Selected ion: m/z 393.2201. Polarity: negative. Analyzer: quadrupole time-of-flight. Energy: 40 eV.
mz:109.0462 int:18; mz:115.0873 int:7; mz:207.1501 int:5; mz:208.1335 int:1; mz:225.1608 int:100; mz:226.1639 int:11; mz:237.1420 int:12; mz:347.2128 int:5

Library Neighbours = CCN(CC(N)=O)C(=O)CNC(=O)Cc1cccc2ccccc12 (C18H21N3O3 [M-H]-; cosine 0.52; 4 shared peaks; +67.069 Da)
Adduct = [M+HCOO]-
Formula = C20H29FN2O2
Fragments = 347.2128 C20H28FN2O2-, 237.1420 C13H18FN2O-, 225.1608 C12H21N2O2-, 207.1501 C12H19N2O-, 115.0873 C5H11N2O-, 109.0462 C7H6F-
Name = 2-(cyclohexylformamido)-N-[2-(3-fluorophenyl)ethyl]-3-methylbutanamide
Smiles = CC(C)C(NC(=O)C1CCCCC1)C(=O)NCCc1cccc(F)c1
